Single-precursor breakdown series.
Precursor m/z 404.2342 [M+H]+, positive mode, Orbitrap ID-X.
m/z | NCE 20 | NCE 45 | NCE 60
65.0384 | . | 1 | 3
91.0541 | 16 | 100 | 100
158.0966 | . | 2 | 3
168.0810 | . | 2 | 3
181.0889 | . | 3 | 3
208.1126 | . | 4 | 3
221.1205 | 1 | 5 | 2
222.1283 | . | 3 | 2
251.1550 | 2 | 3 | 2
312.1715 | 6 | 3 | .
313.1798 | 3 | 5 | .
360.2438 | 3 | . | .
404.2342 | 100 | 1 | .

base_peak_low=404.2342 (C25H30N3O2+); base_peak_high=91.0541 (C7H7+)
Molecular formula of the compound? C25H29N3O2
Structural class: Organoheterocyclic compounds > Quinolines and derivatives > Indoloquinolines
What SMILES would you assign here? c1cccc(COC(=O)NCC2CC3c4cccc5c4c(cn5C)CC3N(C)C2)c1
Compound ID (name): metergoline
